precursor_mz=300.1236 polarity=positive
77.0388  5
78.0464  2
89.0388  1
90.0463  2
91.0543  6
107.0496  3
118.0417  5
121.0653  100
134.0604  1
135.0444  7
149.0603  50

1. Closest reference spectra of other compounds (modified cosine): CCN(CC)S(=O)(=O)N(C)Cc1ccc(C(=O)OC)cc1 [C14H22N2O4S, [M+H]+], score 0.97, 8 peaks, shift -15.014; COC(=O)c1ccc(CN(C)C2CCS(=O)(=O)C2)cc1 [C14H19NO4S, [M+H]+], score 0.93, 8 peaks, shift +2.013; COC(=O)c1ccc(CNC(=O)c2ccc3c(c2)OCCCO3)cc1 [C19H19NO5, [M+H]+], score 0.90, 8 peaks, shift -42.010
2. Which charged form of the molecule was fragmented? [M+H]+
3. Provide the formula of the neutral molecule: C17H17NO4
4. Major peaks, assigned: 149.0603 C9H9O2+, 135.0444 C8H7O2+, 121.0653 C8H9O+
5. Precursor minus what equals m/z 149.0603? C8H9NO2
6. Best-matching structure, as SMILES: COC(=O)c1ccc(CNC(=O)c2cccc(OC)c2)cc1
7. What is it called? methyl 4-{[(3-methoxyphenyl)formamido]methyl}benzoate
8. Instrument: Bruker timsTOF Pro 2
9. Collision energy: 40 eV
10. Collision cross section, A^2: 177.2
